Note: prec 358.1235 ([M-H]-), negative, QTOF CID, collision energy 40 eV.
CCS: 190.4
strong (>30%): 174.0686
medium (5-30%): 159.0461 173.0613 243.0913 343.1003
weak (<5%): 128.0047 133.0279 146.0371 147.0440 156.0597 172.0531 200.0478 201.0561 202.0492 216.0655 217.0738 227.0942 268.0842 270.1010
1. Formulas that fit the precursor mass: C18H21N3O3S (+1.2 ppm), C13H16F3N7O2 (-2.7 ppm), C13H22ClN7OS (+3.5 ppm), C15H25N3O3S2 (-8.2 ppm), C13H25ClF2N3O2P (-9.2 ppm); 79 CHNOPSFCl formulas within 10 ppm
2. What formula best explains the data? C18H21N3O3S
3. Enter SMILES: COc1ccc2c(c1)C1(CCO2)CC1C(=O)NC(C)c1nnc(C)s1
